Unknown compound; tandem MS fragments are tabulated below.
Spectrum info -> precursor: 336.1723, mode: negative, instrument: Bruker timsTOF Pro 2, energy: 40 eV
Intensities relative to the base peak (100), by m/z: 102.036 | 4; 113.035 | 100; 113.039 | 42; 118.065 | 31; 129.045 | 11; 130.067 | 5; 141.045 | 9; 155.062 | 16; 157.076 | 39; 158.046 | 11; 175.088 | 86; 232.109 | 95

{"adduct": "[M-H]-", "formula": "C20H23N3O2", "smiles": "CNC(=O)CNC(=O)c1cccc(NC2CC(c3ccccc3)C2)c1"}
